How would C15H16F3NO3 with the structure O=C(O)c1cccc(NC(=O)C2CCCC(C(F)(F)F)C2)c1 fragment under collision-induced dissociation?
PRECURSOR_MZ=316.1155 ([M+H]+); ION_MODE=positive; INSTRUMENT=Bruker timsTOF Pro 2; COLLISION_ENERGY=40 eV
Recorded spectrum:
131.0669 -> I=100, 151.0735 -> I=50, 111.0609 -> I=48, 298.1052 -> I=36, 94.0657 -> I=27, 109.0451 -> I=14, 164.0346 -> I=13, 136.0397 -> I=12, 91.0545 -> I=10, 296.1098 -> I=9, 120.0449 -> I=9, 148.0399 -> I=8, 179.0684 -> I=8, 138.0553 -> I=8, 270.1106 -> I=6, 77.0390 -> I=6, 92.0499 -> I=5, 121.0285 -> I=5, 242.1150 -> I=4, 93.0703 -> I=4
